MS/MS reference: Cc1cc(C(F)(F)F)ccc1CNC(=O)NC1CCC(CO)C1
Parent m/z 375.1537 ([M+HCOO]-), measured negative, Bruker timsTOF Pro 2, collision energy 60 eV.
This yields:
mz,intensity,formula
82.066,55,C5H8N-
110.059,55,
112.076,190,C6H10NO-
147.047,123,
148.056,44,C9H7FN-
159.042,999,C8H6F3-
168.065,154,
169.064,32,
CCS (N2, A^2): 188.1
